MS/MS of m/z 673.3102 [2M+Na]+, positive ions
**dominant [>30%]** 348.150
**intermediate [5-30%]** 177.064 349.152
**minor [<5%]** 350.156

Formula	C16H21F2N3O2
Instrument	Bruker timsTOF Pro 2
Collision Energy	40 eV
Ccs	248.8
